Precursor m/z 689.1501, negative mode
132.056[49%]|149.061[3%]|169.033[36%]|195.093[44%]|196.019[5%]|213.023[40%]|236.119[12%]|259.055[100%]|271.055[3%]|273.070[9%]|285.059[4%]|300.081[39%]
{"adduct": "[2M-H]-", "formula": "C16H15N3O4S", "rdbe": "11", "smiles": "Cc1cc(S(=O)(=O)NCc2ccc(C#N)cn2)cc(C(=O)O)c1C", "name": "5-{[(5-cyanopyridin-2-yl)methyl]sulfamoyl}-2,3-dimethylbenzoic acid", "instrument": "Bruker timsTOF Pro 2", "collision_energy": "60 eV", "ccs": "241.4"}
